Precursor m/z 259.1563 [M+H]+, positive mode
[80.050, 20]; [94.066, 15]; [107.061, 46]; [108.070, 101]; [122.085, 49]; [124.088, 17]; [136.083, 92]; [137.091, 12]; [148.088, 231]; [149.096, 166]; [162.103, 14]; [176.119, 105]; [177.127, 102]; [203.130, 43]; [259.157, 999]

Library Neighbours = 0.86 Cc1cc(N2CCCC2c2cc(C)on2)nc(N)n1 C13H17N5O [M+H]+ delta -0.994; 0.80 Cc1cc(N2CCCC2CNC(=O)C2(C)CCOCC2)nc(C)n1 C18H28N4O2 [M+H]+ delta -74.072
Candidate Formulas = C11H19FN4O2 (-0.7 ppm), C6H20ClFN8 (+2.6 ppm), C13H23ClN2O (-3.4 ppm), C14H18N4O (+3.7 ppm), C13H22O5 (+8.9 ppm); 11 CHNOPSFCl formulas within 10 ppm
Formula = C14H18N4O
Precursor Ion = C14H19N4O+
Smiles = Cc1cc(N2CCCC2c2cc(C)on2)nc(C)n1
Name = 2,4-dimethyl-6-[2-(5-methyl-1,2-oxazol-3-yl)pyrrolidin-1-yl]pyrimidine
Instrument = Bruker timsTOF Pro 2
Collision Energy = 20/40/60 eV combined
Ccs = 159.3
